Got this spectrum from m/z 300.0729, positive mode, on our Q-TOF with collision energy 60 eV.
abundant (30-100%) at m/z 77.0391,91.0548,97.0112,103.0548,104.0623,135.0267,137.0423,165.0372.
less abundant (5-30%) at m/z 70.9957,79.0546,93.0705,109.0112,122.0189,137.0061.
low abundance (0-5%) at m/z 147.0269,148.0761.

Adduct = [M+H]+
Formula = C13H17NO3S2
Smiles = O=C(NC1CCS(=O)(=O)C1)c1csc2c1CCCC2
